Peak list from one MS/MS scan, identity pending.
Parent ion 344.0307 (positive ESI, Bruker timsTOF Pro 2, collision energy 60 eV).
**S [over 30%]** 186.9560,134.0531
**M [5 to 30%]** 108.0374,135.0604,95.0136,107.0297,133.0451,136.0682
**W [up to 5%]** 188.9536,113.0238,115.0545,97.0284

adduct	[M+H]+
neutral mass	343.0219
precursor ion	C14H16BrFNO3+
fragments	186.9560 C7H5BrF+; 135.0604 C9H8F+; 134.0531 C9H7F+; 108.0374 C7H5F+; 107.0297 C7H4F+
formula	C14H15BrFNO3
rdbe	7
groups	carboxylic acid, amide, benzene ring, aryl fluoride, aryl bromide
name	1-{[3-(4-bromo-2-fluorophenyl)propyl]carbamoyl}cyclopropane-1-carboxylic acid
smiles	O=C(O)C1(C(=O)NCCCc2ccc(Br)cc2F)CC1
